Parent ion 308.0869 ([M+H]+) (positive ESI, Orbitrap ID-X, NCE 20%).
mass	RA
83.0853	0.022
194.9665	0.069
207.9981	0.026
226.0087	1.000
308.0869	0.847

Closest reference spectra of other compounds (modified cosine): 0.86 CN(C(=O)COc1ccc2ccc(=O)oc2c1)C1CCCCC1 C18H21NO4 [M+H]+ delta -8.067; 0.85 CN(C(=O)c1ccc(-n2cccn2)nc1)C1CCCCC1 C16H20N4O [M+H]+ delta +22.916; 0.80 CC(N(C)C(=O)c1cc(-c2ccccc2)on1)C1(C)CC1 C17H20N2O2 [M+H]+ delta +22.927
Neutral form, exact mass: 307.0798
Which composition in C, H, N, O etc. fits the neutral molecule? C16H18ClNOS
Annotated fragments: 226.0087 C10H9ClNOS+, 194.9665 C9H4ClOS+
Compound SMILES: CN(C(=O)c1sc2ccccc2c1Cl)C1CCCCC1
